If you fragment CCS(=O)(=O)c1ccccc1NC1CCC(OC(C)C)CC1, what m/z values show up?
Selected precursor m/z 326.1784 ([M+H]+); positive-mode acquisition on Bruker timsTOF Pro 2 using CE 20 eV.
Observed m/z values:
<pre>
81.070 / 0.26 [C6H9+]
141.128 / 0.03 [C9H17O+]
186.059 / 1.00 [C8H12NO2S+]
266.121 / 0.15 [C14H20NO2S+]
284.132 / 0.05 [C14H22NO3S+]
326.179 / 0.14 [C17H28NO3S+]
</pre>
CCS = 174.4
